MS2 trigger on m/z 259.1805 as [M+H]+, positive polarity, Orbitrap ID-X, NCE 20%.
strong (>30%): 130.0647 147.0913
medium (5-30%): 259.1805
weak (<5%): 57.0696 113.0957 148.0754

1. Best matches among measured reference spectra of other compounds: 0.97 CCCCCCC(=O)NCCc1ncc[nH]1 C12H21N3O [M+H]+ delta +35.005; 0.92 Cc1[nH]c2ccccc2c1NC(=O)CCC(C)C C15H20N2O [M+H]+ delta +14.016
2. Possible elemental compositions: C16H22N2O (0.0 ppm), C6H20F2N8O (+1.6 ppm), C13H23FN2O2 (-4.4 ppm)
3. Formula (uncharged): C16H22N2O
4. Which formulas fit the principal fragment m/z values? 147.0913 C9H11N2+, 130.0647 C9H8N+
5. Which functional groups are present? amide, benzene ring, indole
6. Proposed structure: Cc1[nH]c2ccccc2c1NC(=O)CCC(C)(C)C
